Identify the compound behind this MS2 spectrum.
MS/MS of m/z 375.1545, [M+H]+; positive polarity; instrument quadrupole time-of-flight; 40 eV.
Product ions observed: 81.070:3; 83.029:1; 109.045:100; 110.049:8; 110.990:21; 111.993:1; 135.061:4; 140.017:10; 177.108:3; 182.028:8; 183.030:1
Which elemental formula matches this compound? C20H23FN2O2S
Output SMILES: O=C(CCNC(=O)c1cccs1)NC(c1ccc(F)cc1)C1CCCC1
Identified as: N-[cyclopentyl(4-fluorophenyl)methyl]-3-[(thiophen-2-yl)formamido]propanamide
